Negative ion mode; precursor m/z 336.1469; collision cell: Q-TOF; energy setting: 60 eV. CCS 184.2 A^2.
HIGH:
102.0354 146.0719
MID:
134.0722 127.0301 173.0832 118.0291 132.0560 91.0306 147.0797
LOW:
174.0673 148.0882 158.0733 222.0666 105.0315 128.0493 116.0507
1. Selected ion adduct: [M-H]-
2. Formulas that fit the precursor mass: C18H19N5O2 (+0.9 ppm), C14H27NO6S (-5.1 ppm), C18H24FNO2S (+8.9 ppm), C16H29Cl2NO2 (-10.0 ppm); 38 CHNOPSFCl formulas within 10 ppm
3. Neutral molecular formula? C18H19N5O2
4. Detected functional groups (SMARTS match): amide, methoxy, nitrile, benzene ring, pyrrolidine
5. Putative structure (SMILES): COC1CC(c2nc(C3CC3)n[nH]2)N(C(=O)c2ccc(C#N)cc2)C1
